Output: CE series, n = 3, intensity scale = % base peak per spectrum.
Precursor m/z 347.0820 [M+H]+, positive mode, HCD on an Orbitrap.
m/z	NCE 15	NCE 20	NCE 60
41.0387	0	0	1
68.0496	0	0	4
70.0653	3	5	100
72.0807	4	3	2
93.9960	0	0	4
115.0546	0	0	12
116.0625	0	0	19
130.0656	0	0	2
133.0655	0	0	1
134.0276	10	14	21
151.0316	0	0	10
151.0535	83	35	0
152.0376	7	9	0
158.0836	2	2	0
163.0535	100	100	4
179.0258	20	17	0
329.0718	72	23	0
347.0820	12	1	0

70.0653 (C4H8N+) becomes the base peak at high energy, while 163.0535 (C5H11N2O2S+) holds that role at low energy.
fragments: 329.0718 C14H18ClN2O3S+; 179.0258 C10H8ClO+; 163.0535 C5H11N2O2S+; 151.0535 C4H11N2O2S+; 151.0316 C9H8Cl+; 134.0276 C4H8NO2S+; 116.0625 C9H8+; 115.0546 C9H7+
formula: C14H19ClN2O4S
smiles: c1(Cl)ccc(CC(CNS(=O)(=O)N2CCCC2)C(=O)O)cc1
